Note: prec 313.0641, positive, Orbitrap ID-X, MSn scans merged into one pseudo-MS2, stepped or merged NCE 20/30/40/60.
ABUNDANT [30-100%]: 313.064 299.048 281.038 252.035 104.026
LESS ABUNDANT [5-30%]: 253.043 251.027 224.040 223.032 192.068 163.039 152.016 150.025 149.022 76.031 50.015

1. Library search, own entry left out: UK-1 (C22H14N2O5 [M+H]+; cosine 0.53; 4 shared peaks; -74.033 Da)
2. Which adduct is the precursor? [M+H]+
3. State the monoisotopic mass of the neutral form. 312.0569
4. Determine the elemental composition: C16H12N2O3S
5. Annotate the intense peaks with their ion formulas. 299.048 C15H11N2O3S+, 281.038 C15H9N2O2S+, 252.035 C14H8N2OS+, 224.040 C13H8N2S+, 104.026 C7H4O+
6. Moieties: ester, amide, methoxy, benzene ring, thiazole
7. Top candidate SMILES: COC(=O)c1ccc(C(=O)Nc2ccc3scnc3c2)cc1
